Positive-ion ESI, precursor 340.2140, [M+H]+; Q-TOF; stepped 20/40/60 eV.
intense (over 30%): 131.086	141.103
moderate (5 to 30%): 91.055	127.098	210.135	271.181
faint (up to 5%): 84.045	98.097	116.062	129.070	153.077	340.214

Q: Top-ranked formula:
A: C19H25N5O
Q: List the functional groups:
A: urea; benzene ring
Q: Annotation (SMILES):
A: CC(Cn1cncn1)NC(=O)N(C1CC1)C1CCCc2ccccc21
